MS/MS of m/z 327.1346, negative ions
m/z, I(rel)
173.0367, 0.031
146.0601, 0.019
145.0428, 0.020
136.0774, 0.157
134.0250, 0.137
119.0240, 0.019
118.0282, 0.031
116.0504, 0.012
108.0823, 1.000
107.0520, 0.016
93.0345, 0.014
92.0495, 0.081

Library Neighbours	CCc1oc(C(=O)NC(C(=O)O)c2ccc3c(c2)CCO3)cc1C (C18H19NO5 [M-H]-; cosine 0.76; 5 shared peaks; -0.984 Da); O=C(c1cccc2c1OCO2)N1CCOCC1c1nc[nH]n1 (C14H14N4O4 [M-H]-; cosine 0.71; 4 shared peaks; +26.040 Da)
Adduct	[M-H]-
Candidate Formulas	C18H20N2O4 (-1.3 ppm), C14H30ClO2PS (+8.0 ppm), C14H24N4OS2 (+8.3 ppm), C8H19ClF2N10 (-9.7 ppm); 52 CHNOPSFCl formulas within 10 ppm
Formula	C18H20N2O4
Smiles	CC(C)n1ccc(C(=O)Nc2ccccc2OC2COC2)cc1=O
Instrument	Bruker timsTOF Pro 2
Collision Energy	60 eV
Ccs	183.8
